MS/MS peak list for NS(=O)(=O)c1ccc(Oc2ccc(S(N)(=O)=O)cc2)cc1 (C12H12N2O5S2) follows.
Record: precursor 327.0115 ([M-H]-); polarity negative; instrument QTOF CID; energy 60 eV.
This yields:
61.9707[5%]
63.9626[21%]
77.9659[100%]
78.9740[17%]
79.9823[82%]
92.0502[11%]
93.0350[57%]
107.0378[88%]
108.0224[5%]
141.0566[8%]
156.0123[3%]
156.0575[2%]
172.0075[21%]
183.0682[6%]
247.0314[30%]
247.0380[4%]
CCS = 182.6
